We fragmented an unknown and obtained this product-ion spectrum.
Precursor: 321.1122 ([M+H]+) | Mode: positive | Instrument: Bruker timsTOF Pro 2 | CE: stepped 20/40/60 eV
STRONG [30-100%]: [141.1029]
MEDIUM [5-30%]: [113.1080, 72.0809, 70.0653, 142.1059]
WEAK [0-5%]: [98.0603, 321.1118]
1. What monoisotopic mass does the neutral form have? 320.1040
2. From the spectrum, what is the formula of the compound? C15H17ClN4O2
3. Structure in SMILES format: C1(=O)C(N(C)Cc2nc(-c3cccc(Cl)c3)no2)CCN1C
